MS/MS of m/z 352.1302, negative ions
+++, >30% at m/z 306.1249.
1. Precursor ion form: [M+HCOO]-
2. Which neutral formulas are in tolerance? C18H17N3O2 (-0.3 ppm), C11H17N9S (-2.5 ppm), C15H18FN3O3 (-4.0 ppm); 17 CHNOPSFCl formulas within 5 ppm
3. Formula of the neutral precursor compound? C18H17N3O2
4. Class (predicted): Benzodiazepines
5. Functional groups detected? lactam; methoxy; aniline nitrogen; benzene ring
6. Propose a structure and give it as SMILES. COc1ccc(C2Nc3ccccc3NC3=C2C(=O)NC3)cc1
7. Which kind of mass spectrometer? Orbitrap ID-X
8. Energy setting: 20% (normalized)
